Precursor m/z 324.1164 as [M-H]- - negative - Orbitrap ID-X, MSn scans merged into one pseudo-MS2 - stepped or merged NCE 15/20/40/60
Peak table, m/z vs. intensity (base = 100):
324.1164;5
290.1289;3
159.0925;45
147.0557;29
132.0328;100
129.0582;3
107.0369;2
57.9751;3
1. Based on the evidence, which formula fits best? C18H19N3OS
2. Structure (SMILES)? COc1ccc(NC(=S)NCCc2c[nH]c3ccccc23)cc1
